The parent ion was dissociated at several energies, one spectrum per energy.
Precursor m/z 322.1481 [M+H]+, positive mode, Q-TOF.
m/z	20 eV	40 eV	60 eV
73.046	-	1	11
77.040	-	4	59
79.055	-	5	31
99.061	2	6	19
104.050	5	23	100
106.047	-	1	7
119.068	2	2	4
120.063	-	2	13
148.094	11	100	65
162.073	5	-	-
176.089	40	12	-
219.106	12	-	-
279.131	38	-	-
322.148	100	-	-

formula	C15H17F2N5O
smiles	c1cccc(-c2nnnn2CC(=O)N2CC(C)(CC(F)F)C2)c1
name	1-[3-(2,2-difluoroethyl)-3-methylazetidin-1-yl]-2-(5-phenyl-1H-1,2,3,4-tetrazol-1-yl)ethan-1-one
